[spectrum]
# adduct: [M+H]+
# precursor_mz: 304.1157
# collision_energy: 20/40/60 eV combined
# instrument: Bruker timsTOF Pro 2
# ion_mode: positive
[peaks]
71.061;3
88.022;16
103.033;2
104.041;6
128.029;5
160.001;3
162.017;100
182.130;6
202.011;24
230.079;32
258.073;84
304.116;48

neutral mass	303.1075
precursor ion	C12H22N3O2S2+
fragments	258.073 C10H16N3OS2+, 230.079 C9H16N3S2+, 202.011 C6H8N3OS2+, 162.017 C4H8N3S2+, 128.029 C4H6N3S+
neutral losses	C2H6O (ethanol) to 258.073; C3H6O2 (C3H6O2 (methyl acetate or propionic acid)) to 230.079
formula	C12H21N3O2S2
groups	ester, aniline nitrogen, thioether
smiles	CCOC(=O)C(Sc1nnc(N(C)C)s1)C(C)(C)C
